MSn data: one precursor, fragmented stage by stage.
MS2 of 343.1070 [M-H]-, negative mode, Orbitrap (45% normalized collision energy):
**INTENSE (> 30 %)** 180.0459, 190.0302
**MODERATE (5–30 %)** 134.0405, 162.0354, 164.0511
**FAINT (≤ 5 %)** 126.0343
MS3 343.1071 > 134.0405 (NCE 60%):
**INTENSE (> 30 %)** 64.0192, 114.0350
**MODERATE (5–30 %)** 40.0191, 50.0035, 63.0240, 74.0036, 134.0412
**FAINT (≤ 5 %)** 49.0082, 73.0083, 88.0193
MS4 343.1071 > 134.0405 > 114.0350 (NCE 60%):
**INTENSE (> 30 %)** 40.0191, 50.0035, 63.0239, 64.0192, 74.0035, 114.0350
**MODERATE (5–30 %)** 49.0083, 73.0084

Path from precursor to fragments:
C16H15F4N2O2- -(C8H10F3NO2)-> C8H5FN- -(FH)-> C8H4N-
{"formula": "C16H16F4N2O2", "smiles": "O=C1Nc2ccc(F)cc2C1CC(=O)N1CCCC(C(F)(F)F)C1"}
